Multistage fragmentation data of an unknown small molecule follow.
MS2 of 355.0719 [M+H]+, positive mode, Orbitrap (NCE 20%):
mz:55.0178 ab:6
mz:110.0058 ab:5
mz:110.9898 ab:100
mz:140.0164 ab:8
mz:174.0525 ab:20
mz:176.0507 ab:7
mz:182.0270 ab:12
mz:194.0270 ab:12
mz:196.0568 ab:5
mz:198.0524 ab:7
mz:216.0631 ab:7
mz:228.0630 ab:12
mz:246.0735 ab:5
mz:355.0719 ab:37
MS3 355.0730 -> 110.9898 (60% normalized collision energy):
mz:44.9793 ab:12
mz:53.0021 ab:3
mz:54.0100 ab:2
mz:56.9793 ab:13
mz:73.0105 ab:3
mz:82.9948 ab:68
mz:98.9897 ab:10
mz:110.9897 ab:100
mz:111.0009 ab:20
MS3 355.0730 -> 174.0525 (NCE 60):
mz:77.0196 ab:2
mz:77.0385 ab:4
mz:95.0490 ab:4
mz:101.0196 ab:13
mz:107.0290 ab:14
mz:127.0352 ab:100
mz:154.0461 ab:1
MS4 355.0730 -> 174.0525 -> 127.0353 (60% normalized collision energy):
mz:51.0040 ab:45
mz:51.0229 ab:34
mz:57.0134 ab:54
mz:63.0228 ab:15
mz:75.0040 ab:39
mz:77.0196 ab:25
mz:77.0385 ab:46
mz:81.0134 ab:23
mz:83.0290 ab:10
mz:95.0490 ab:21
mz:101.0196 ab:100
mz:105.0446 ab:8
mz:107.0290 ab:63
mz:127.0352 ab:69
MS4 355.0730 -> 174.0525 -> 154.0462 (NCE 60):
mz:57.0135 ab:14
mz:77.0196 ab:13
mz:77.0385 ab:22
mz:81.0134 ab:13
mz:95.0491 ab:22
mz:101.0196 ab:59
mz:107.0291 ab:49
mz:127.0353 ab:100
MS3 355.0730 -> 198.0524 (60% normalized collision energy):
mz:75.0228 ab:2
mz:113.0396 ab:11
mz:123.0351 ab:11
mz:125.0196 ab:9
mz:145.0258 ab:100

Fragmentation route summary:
C16H14F3N2O2S+ -(C11H11F3N2O)-> C5H3OS+
C16H14F3N2O2S+ -(C8H7NO2S)-> C8H7F3N+ -(CH2FN)-> C7H5F2+
C16H14F3N2O2S+ -(C8H7NO2S)-> C8H7F3N+ -(FH)-> C8H6F2N+
C16H14F3N2O2S+ -(C6H7NO2S)-> C10H7F3N+
- Provide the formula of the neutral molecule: C16H13F3N2O2S
- Canonical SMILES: O=C(Nc1ccccc1C(F)(F)F)C1CN(C(=O)c2cccs2)C1
